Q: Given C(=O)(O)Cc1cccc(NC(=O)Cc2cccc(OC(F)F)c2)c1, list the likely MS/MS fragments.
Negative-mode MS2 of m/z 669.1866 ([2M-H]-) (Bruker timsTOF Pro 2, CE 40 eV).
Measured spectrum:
137.040:68 157.047:498 270.094:999 290.100:317
Ion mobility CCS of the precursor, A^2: 238.3
